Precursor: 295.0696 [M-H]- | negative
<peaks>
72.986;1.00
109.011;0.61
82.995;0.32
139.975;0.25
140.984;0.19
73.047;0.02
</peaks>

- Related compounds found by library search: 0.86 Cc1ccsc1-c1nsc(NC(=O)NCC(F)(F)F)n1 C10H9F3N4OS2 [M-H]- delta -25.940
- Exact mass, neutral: 296.0766
- Suggest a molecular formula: C12H16N4OS2
- Annotated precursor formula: C12H15N4OS2-
- What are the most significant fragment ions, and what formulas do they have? 82.995 C4H3S-
- Identify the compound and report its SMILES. CCC(C)NC(=O)Nc1nc(-c2sccc2C)ns1
- Instrument: Bruker timsTOF Pro 2
- Collision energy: 60 eV
- CCS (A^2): 255.4
